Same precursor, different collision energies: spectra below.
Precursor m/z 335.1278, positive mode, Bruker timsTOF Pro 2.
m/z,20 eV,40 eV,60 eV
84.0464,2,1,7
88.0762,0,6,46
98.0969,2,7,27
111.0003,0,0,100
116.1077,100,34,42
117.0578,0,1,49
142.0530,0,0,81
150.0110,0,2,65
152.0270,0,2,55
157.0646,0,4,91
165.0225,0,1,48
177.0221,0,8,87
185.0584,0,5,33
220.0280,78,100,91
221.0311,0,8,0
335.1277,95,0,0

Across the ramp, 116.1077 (C6H14NO+) is the base peak at the low end and 111.0003 (C6H4Cl+) at the high end.
Adduct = [M+H]+
Fragments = 220.0280 C10H7ClN3O+, 177.0221 C9H6ClN2+, 142.0530 C9H6N2+, 116.1077 C6H14NO+, 111.0003 C6H4Cl+, 98.0969 C6H12N+, 88.0762 C4H10NO+
Formula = C16H19ClN4O2
Smiles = CC1COCCCN1C(=O)Nc1ccn(-c2ccccc2Cl)n1
